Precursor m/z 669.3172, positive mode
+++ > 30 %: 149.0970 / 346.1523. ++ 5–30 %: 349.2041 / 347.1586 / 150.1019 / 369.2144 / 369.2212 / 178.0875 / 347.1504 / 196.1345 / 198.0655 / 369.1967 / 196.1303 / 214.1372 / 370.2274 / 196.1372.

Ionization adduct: [2M+Na]+. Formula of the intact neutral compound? C19H21N3O2. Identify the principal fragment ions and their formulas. 346.1523 C19H21N3NaO2+; 178.0875 C10H12NO2+; 149.0970 C10H13O+. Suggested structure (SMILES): COc1ccc(C(C)NC(=O)Cn2cc3ccccc3n2)cc1C. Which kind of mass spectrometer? Bruker timsTOF Pro 2. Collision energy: 60 eV. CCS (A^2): 254.6.
